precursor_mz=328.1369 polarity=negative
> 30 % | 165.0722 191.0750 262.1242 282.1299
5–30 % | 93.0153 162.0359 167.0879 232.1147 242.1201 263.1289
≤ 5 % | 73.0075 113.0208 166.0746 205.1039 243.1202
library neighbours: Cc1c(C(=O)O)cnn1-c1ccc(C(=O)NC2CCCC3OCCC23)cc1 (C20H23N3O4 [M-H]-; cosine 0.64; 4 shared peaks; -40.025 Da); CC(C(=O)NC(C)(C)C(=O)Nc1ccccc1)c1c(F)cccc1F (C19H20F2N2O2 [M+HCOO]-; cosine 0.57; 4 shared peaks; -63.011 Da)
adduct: [M+HCOO]-
formula: C15H19F2NO2
fragments: 282.1299 C15H18F2NO2-; 262.1242 C15H17FNO2-; 191.0750 C11H10FNO-
groups: amide, benzene ring, aryl fluoride
smiles: CCCC(NC(=O)C1CCOC1)c1ccc(F)cc1F
instrument: Bruker timsTOF Pro 2
collision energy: 20/40/60 eV combined
ccs: 176.0
